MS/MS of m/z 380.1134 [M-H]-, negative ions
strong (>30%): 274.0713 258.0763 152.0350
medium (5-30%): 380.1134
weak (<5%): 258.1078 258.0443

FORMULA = C21H19NO6
FRAGMENTS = 274.0713 C14H12NO5-; 258.0763 C14H12NO4-; 152.0350 C7H6NO3-
NAME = Lavendustin A
SMILES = O=C(O)c1cc(N(Cc2ccccc2O)Cc2cc(O)ccc2O)ccc1O
INSTRUMENT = Orbitrap ID-X
COLLISION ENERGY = NCE 15
